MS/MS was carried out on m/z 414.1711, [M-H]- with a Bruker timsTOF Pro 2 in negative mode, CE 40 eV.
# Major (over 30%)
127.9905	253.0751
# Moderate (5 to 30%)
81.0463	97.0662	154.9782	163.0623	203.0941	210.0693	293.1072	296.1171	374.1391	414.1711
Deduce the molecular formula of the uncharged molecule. C21H26ClN5O2
Composition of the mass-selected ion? C21H25ClN5O2-
Peak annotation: 374.1391 C18H21ClN5O2-, 253.0751 C12H14ClN2O2-, 210.0693 C11H13ClNO-, 203.0941 C10H11N4O-, 163.0623 C7H7N4O-, 127.9905 C5H3ClNO-, 97.0662 C6H9O-
Which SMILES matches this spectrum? O=C(NCc1nnc(C2CC2)n1C1CC1)c1cnc(OC2CCCCC2)c(Cl)c1
